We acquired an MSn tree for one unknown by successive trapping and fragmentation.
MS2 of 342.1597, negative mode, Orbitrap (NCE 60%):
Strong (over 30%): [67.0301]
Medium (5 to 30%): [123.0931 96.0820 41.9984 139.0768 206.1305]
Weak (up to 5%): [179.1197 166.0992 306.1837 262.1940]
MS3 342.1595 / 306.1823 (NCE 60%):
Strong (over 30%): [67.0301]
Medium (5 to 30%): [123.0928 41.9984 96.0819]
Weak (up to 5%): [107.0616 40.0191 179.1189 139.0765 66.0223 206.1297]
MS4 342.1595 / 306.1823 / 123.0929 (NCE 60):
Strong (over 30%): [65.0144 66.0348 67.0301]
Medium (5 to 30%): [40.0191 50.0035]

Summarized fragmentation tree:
C16H25ClN3O3-, minus ClH gives C16H24N3O3-, minus C9H13NO3 gives C7H11N2-
ADDUCT: [M+Cl]-
FORMULA: C16H25N3O3
SMILES: C1(NC(=O)c2cnn(C(C)(C)C)c2)(C(=O)O)CCCCCC1
